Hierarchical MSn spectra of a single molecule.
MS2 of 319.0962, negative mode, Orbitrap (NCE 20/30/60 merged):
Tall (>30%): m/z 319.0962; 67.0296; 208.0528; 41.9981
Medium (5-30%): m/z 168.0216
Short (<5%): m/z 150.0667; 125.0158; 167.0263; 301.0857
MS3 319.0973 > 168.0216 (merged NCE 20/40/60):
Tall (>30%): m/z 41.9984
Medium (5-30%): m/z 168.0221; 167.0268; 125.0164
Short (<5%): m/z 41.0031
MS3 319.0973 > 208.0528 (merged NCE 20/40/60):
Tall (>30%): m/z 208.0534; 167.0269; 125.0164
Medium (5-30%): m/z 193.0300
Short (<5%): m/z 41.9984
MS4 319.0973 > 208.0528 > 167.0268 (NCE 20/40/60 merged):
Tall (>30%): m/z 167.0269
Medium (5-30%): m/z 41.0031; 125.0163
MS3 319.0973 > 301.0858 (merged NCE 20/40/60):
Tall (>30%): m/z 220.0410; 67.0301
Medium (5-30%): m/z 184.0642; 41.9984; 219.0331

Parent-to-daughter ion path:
C15H16ClN4O2- -(C7H9N3O)-> C8H7ClNO-
C15H16ClN4O2- -(C4H5N3O)-> C11H11ClNO- -(C2H3N)-> C9H8ClO-
C15H16ClN4O2- -(H2O)-> C15H14ClN4O-
adduct: [M-H]-
formula: C15H17ClN4O2
smiles: Cc1cc(C(=O)NC(C)(Cn2cccn2)C(N)=O)ccc1Cl
